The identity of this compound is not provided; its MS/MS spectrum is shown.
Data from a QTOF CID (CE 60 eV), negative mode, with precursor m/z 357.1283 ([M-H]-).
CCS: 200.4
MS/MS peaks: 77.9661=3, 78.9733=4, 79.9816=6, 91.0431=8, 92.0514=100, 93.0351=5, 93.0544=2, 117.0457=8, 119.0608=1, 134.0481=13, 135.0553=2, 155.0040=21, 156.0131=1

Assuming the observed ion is [M-H]-, M is 357.1283 + 1.0073 = 358.1356 Da.
92 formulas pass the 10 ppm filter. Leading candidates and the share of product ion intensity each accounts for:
C19H22N2O3S +1.3 ppm, 100%
C16H23FN2O4S -1.9 ppm, 100%
C15H21F2N4O2P -4.0 ppm, 100%
Candidate C19H22N2O3S preferred (+1.3 ppm, RDBE 10); candidates such as C16H23FN2O4S achieve the same coverage only with more heteroatom kinds.
Explaining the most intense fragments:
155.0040 C6H5NO2S-, loss of C13H16NO
93.0351 C6H5O-, loss of C13H16N2O2S
92.0514 C6H6N-, loss of C13H15NO3S
91.0431 C6H5N-, loss of C13H16NO3S
79.9816 H2NO2S-, loss of C19H19NO
78.9733 HNO2S-, loss of C19H20NO
77.9661 NO2S-, loss of C19H21NO
It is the C19H22N2O3S compound drawn as C(=O)(NC1c2ccccc2CCCC1C)c1ccc(S(N)(=O)=O)cc1.
